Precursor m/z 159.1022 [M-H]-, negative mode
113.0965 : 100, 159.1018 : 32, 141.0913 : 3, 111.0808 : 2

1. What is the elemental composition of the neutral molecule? C8H16O3
2. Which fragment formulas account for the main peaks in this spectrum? 113.0965 C7H13O-
3. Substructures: carboxylic acid, alcohol
4. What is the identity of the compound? 2-HYDROXYOCTANOIC ACID
5. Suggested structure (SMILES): C(C)CCCCC(O)C(=O)O
6. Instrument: Orbitrap ID-X
7. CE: NCE 30
